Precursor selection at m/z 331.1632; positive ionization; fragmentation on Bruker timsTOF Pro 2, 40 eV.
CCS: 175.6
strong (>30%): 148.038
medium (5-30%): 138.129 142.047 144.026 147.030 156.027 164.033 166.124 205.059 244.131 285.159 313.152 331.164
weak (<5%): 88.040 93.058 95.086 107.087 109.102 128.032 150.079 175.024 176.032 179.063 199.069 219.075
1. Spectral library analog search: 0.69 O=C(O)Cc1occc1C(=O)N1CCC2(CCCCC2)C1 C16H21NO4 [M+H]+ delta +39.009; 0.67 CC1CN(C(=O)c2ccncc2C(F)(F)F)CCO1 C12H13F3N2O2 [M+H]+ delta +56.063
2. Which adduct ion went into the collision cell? [M+H]+
3. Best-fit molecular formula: C16H21F3N2O2
4. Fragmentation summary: 285.159 C15H20F3N2+, 148.038 C6H5F3N+, 147.030 C6H4F3N+
5. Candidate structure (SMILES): O=C(c1ccncc1C(F)(F)F)N(C)CC1(O)CCCCCC1
